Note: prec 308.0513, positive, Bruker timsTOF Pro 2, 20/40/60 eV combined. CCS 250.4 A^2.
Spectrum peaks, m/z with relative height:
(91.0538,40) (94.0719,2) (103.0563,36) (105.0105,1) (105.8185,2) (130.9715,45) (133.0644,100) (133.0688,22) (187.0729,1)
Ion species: [M+H]+
What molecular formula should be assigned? C15H14ClNO2S
Give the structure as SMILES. Clc1ccc(CC(=O)NC2c3ccccc3CC2O)s1
